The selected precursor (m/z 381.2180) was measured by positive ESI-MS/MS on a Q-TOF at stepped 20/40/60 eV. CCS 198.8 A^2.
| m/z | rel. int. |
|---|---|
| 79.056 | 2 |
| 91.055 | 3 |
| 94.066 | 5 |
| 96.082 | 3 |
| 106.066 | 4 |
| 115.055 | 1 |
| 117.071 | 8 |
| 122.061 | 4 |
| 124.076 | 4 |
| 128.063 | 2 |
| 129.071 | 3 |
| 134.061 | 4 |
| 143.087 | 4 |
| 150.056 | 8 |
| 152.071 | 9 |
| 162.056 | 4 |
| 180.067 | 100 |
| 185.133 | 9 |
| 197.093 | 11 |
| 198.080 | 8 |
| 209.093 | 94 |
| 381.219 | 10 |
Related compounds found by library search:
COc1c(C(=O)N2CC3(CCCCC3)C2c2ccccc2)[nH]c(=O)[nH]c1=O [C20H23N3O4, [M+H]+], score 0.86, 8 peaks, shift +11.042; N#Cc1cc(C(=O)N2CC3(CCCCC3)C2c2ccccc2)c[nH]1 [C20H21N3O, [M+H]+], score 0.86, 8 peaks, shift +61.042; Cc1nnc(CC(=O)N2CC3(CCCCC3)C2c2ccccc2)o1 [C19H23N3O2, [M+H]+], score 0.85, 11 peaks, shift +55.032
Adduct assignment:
[M+H]+
Possible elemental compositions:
C23H28N2O3 (+1.9 ppm), C21H27F3N2O (+8.4 ppm), C10H28ClF3N10 (-8.4 ppm); 53 CHNOPSFCl formulas within 10 ppm
Assigned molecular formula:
C23H28N2O3
Annotate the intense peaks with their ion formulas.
209.093 C10H13N2O3+, 198.080 C12H10N2O+, 197.093 C9H13N2O3+, 185.133 C14H17+, 180.067 C9H10NO3+, 152.071 C8H10NO2+, 150.056 C8H8NO2+, 117.071 C9H9+
Write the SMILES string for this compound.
O=C(c1coc(C2CCOCC2)n1)N1CC2(CCCCC2)C1c1ccccc1
